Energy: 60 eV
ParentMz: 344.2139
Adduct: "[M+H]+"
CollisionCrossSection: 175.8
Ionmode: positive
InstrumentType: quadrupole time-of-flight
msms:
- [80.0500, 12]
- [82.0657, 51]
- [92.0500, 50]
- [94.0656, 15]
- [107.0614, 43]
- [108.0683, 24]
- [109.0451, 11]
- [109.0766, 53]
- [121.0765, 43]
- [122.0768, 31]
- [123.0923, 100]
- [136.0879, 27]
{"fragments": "121.0765 C7H9N2+, 92.0500 C6H6N+, 82.0657 C5H8N+", "formula": "C20H26FN3O", "rdbe": "9", "groups": "secondary amine; aniline nitrogen; benzene ring; pyridine; aryl fluoride", "smiles": "CC(C)N(C)c1ccc(CNC2CCCOc3c(F)cccc32)cn1", "name": "5-{[(9-fluoro-2,3,4,5-tetrahydro-1-benzoxepin-5-yl)amino]methyl}-N-methyl-N-(propan-2-yl)pyridin-2-amine"}
